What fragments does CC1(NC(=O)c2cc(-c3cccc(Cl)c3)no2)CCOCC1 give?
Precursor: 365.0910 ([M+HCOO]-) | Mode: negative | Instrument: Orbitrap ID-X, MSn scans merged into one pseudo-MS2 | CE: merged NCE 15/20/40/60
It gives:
319.085/1.000;41.003/0.641;44.998/0.251
